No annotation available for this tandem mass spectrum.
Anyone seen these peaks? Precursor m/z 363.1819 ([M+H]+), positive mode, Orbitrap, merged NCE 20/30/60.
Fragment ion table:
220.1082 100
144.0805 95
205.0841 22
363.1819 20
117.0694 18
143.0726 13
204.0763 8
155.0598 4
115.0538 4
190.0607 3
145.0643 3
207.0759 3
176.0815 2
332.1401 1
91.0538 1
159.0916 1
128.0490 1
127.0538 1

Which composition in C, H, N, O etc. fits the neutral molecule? C21H22N4O2. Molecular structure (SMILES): Cc1noc2nc(C(C)C)cc(C(=O)NCCc3c[nH]c4ccccc34)c12.
